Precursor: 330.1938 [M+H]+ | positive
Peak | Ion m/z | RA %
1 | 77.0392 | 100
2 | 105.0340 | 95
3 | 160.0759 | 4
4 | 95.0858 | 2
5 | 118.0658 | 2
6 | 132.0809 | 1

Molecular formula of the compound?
C17H23N5O2
What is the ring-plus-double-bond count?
9
State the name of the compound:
N-({2-[(1-hydroxycyclohexyl)methyl]-2H-1,2,3,4-tetrazol-5-yl}methyl)-N-methylbenzamide
What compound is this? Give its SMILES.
CN(Cc1nnn(CC2(O)CCCCC2)n1)C(=O)c1ccccc1
MS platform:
Bruker timsTOF Pro 2
CE:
60 eV
CCS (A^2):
181.8
